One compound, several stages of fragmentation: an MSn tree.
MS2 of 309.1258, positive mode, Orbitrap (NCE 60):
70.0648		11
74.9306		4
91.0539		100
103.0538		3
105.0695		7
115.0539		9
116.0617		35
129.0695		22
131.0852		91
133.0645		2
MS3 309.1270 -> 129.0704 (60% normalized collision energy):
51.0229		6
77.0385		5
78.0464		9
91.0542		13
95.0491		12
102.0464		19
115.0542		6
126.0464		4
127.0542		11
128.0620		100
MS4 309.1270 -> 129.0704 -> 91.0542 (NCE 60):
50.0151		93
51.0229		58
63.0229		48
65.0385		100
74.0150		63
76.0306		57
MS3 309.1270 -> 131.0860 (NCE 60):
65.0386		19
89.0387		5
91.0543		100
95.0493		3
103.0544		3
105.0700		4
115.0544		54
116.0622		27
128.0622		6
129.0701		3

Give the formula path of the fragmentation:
C15H21N2O3S+ -(C5H12N2O3S)-> C10H9+ -(C3H2)-> C7H7+
C15H21N2O3S+ -(C5H10N2O3S)-> C10H11+
1. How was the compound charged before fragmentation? [M+H]+
2. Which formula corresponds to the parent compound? C15H20N2O3S
3. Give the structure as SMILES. Cc1cccc(C2(C(=O)N3CCC(S(N)(=O)=O)C3)CC2)c1
